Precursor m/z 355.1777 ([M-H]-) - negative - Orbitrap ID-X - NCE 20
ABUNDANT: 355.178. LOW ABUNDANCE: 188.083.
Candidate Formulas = C10H26FN8O3P (+0.1 ppm), C18H32Cl2F2 (+0.2 ppm), C19H24N4O3 (+0.4 ppm), C14H27F3N4OS (-2.2 ppm), C16H30F2O4S (+4.7 ppm); 26 CHNOPSFCl formulas within 5 ppm
Formula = C19H24N4O3
Groups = amide, lactam, methoxy, benzene ring, pyrazole
Smiles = COc1ccccc1-c1cc(NC(=O)C(C(C)C)N2CCCC2=O)n[nH]1
